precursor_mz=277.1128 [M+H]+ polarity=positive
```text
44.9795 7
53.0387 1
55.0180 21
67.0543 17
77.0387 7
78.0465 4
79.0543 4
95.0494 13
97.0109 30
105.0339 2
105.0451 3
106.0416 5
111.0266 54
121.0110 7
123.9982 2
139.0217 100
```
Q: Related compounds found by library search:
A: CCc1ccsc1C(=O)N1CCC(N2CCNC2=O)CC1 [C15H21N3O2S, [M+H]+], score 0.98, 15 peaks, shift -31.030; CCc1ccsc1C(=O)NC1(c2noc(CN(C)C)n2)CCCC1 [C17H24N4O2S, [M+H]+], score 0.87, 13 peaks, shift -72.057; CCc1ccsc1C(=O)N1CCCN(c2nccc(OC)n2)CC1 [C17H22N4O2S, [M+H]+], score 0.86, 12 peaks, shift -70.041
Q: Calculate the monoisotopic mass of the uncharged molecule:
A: 276.1045
Q: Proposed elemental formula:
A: C13H16N4OS
Q: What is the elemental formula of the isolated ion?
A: C13H17N4OS+
Q: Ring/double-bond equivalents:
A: 8
Q: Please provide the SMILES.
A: CCc1ccsc1C(=O)Nc1nnc(C)n1C1CC1
Q: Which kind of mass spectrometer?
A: Orbitrap ID-X
Q: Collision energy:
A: 60% (normalized)
